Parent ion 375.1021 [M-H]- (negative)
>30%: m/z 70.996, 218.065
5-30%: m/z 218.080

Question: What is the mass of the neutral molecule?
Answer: 376.1093
Question: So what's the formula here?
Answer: C18H20N2O5S
Question: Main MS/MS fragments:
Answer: 218.065 C12H12NOS-
Question: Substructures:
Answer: carboxylic acid; amide; benzene ring; morpholine; thiazole
Question: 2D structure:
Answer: C(C)Oc1ccc(-c2nc(C)c(C(=O)N3CCOC(C(=O)O)C3)s2)cc1
Question: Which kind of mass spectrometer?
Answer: Bruker timsTOF Pro 2
Question: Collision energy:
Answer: 40 eV
Question: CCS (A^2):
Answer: 203.8
